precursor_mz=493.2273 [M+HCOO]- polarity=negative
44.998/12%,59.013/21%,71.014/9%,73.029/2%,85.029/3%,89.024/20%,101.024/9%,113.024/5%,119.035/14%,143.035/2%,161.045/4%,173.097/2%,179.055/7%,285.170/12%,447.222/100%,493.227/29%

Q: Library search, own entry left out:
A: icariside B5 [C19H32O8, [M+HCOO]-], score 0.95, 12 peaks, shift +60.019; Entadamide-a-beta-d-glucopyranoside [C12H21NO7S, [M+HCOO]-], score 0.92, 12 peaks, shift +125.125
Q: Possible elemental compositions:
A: C25H34ClFN2O2 (-0.4 ppm), C16H38FN4O5PS (+1.4 ppm), C20H35Cl2FN6 (+1.5 ppm), C21H36O10 (-3.9 ppm); 72 CHNOPSFCl formulas within 5 ppm
Q: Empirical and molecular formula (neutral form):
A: C21H36O10
Q: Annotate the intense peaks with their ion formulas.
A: 447.222 C21H35O10-, 119.035 C4H7O4-, 89.024 C3H5O3-, 59.013 C2H3O2-, 44.998 CHO2-
Q: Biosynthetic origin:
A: Terpenoids; Sesquiterpenoids
Q: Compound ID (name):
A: Atractyloside A
Q: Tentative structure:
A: CC(C)(OC1OC(CO)C(O)C(O)C1O)C1CCC(O)(CO)C2CC(=O)C(C)(O)C2C1
Q: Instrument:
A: Orbitrap ID-X
Q: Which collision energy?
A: stepped or merged NCE 20/30/60
